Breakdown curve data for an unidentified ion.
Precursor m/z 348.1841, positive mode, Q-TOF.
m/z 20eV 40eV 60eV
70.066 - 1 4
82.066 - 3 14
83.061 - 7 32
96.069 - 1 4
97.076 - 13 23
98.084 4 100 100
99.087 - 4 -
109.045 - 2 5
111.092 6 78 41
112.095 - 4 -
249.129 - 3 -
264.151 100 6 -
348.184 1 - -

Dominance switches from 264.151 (C14H19FN3O+) to 98.084 (C5H10N2+) across the collision energy range.
Ion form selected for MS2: [M+H]+
Neutral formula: C17H22FN5O2
Suggested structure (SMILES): Cc1noc(C2CN(CC(=O)NCc3ccccc3F)CCN2C)n1
